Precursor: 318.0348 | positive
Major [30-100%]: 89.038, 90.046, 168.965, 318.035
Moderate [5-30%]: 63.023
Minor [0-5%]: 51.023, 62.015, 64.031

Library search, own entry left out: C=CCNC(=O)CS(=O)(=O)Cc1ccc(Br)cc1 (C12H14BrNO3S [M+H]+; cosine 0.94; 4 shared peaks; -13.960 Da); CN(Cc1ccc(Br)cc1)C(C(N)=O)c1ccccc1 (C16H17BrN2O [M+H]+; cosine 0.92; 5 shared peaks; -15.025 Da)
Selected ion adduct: [M+H]+
Write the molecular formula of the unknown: C13H12BrN5
MS2 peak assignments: 168.965 C7H6Br+, 90.046 C7H6+, 89.038 C7H5+
Does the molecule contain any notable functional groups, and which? benzene ring; aryl bromide
Structure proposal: Cc1nnc2c(NCc3cccc(Br)c3)nccn12
Instrument: Orbitrap ID-X, MSn scans merged into one pseudo-MS2
Collision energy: stepped or merged NCE 20/40/45/60
